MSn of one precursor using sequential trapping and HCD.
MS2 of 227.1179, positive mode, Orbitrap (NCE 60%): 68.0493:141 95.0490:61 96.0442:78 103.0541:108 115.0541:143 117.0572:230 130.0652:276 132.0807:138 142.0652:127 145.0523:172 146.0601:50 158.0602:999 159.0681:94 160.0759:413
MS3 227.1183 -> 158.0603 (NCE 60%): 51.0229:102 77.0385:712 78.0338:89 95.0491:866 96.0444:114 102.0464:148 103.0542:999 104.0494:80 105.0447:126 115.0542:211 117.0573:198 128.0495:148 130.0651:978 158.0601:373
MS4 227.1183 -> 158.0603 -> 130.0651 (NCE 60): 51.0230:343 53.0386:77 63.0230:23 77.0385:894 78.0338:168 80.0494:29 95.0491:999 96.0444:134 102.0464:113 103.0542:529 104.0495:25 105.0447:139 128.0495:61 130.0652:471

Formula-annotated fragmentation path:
C14H15N2O+ -(C4H7N)-> C10H8NO+ -(CO)-> C9H8N+
Question: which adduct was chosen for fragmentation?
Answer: [M+H]+
Question: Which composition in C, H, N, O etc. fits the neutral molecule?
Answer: C14H14N2O
Question: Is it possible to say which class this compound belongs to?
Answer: 8-hydroxyquinolines
Question: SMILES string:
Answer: C#CCN(C)Cc1ccc(O)c2ncccc12
